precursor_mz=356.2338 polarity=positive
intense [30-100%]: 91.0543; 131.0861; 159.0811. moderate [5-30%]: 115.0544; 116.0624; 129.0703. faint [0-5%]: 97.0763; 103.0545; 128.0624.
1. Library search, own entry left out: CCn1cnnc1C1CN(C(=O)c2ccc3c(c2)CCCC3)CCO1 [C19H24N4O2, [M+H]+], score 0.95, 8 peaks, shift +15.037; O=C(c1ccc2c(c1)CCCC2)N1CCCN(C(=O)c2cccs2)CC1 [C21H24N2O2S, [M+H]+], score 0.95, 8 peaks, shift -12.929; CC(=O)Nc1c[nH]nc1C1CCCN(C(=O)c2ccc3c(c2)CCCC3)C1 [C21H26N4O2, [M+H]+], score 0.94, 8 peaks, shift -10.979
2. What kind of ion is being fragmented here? [M+H]+
3. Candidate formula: C21H29N3O2
4. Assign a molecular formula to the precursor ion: C21H30N3O2+
5. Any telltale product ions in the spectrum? 91.0543 = benzyl/tropylium
6. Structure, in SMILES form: C1CN(CC(=O)N2CCCC2)CCN1C(=O)c1ccc2c(c1)CCCC2
7. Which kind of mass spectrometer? Bruker timsTOF Pro 2
8. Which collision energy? 60 eV
9. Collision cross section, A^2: 201.2
